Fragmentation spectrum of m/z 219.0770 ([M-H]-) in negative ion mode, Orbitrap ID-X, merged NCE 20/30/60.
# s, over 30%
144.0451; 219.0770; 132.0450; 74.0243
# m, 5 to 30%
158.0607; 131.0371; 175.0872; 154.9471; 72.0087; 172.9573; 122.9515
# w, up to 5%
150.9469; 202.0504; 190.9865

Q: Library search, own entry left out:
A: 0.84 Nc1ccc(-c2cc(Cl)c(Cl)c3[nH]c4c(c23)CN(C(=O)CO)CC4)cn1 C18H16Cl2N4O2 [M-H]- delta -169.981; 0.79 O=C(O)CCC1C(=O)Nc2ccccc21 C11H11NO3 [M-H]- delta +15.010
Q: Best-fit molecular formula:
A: C11H12N2O3
Q: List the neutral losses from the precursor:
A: C2H5NO2 (glycine) to 144.0451
Q: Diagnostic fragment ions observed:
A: 74.0243 = glycinate
Q: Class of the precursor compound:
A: Tryptamines and derivatives
Q: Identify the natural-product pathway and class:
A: Amino acids and Peptides / Small peptides / Aminoacids
Q: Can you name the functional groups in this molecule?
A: carboxylic acid; phenol; primary amine; benzene ring; indole
Q: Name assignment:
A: 5-hydroxy-L-tryptophan
Q: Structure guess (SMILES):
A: NC(Cc1c[nH]c2ccc(O)cc12)C(=O)O
Q: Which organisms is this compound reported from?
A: Homo sapiens
